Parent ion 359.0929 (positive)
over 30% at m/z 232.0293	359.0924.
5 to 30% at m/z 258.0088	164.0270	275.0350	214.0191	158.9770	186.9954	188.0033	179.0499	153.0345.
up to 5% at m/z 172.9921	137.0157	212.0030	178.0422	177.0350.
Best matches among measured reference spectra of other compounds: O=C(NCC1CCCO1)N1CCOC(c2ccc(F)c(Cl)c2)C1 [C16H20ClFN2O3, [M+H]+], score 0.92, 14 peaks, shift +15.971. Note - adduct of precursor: [M+H]+. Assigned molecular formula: C16H20Cl2N2O3. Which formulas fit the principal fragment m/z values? 275.0350 C11H13Cl2N2O2+, 258.0088 C11H10Cl2NO2+, 232.0293 C10H12Cl2NO+, 214.0191 C10H10Cl2N+, 164.0270 C9H7ClN+. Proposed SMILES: O=C(NC1CCOCC1)N1CCOC(c2ccc(Cl)c(Cl)c2)C1. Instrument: Bruker timsTOF Pro 2. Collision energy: 20/40/60 eV combined. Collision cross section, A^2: 182.5.
